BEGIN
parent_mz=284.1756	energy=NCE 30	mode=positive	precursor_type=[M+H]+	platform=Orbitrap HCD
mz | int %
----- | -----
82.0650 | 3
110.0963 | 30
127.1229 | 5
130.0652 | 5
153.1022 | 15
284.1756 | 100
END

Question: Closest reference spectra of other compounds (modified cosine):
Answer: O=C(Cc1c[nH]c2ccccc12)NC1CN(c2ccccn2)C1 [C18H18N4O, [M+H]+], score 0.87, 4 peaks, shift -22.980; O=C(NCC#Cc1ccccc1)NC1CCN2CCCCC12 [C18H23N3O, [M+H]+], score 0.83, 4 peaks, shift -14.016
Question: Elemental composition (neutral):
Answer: C17H21N3O
Question: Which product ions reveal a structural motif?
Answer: 130.0652 = indolylmethyl (quinolinium)
Question: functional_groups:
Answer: amide, tertiary amine, benzene ring, indole, piperidine
Question: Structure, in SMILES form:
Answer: O=C(Cc1c[nH]c2ccccc12)NC1CN2CCC1CC2
